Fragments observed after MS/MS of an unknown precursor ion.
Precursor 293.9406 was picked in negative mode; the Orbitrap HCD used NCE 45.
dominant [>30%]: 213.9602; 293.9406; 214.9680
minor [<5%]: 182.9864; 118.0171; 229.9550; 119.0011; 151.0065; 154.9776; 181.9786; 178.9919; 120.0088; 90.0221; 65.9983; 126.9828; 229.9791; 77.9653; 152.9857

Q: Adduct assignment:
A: [M-H]-
Q: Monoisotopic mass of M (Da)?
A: 294.9488
Q: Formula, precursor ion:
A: C7H5ClN3O4S2-
Q: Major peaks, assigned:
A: 214.9680 C7H4ClN2O2S-; 213.9602 C7H3ClN2O2S-
Q: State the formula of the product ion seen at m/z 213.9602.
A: C7H3ClN2O2S-
Q: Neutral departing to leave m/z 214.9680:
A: HNO2S
Q: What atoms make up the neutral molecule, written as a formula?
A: C7H6ClN3O4S2
Q: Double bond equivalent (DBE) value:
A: 6
Q: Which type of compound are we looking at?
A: Benzothiadiazines
Q: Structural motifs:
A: aniline nitrogen, sulfonamide, benzene ring, aryl chloride
Q: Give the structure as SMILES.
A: NS(=O)(=O)c1cc2c(cc1Cl)NC=NS2(=O)=O
Q: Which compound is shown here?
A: chlorothiazide
